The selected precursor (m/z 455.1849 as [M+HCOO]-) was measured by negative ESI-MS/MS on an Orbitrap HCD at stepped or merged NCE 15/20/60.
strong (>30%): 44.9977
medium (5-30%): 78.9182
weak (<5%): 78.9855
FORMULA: C21H23FN6O2
NAME: N-[(4-fluorophenyl)methyl]-4-{[5-(1-methyl-1H-pyrazol-4-yl)pyrimidin-2-yl]oxy}piperidine-1-carboxamide
SMILES: Cn1cc(-c2cnc(OC3CCN(C(=O)NCc4ccc(F)cc4)CC3)nc2)cn1
